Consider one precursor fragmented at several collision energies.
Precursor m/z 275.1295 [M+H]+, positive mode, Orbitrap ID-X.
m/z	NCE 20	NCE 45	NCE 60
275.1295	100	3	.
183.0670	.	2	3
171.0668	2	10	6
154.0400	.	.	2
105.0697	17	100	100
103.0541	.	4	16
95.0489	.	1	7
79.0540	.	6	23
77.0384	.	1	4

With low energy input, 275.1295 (C17H15N4+) is the prominent product ion; with high energy input, 105.0697 (C8H9+) is.
1. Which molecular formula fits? C17H14N4
2. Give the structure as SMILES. c12ccc(C#N)cc1c(NCCc1ccccc1)ncn2
3. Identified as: Senexin A
